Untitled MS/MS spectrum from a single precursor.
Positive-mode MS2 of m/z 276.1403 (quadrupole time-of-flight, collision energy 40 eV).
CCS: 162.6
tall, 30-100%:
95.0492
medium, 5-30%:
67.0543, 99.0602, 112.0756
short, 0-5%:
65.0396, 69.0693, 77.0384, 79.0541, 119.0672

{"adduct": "[M+H]+", "neutral_mass": "275.1333", "precursor_ion": "C13H20F2NO3+", "fragments": "119.0672 C6H9F2+, 112.0756 C6H10NO+, 99.0602 C6H8F+, 95.0492 C6H7O+, 67.0543 C5H7+", "formula": "C13H19F2NO3", "rdbe": "4", "groups": "carboxylic acid, amide", "smiles": "O=C(NC1CCCC1C(=O)O)C1CCC(F)(F)CC1"}
